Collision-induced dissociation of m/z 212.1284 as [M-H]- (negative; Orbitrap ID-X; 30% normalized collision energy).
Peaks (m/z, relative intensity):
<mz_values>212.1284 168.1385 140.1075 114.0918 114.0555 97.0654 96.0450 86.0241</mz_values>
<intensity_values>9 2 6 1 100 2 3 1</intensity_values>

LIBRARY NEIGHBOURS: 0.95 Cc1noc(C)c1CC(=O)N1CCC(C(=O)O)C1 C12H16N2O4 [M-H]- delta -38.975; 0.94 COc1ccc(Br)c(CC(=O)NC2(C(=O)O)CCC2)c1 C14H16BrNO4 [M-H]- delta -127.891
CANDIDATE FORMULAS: C11H19NO3 (-3.8 ppm)
FORMULA: C11H19NO3
GROUPS: carboxylic acid; amide
SMILES: CC(C)(C)CC(=O)NC1(C(=O)O)CCC1
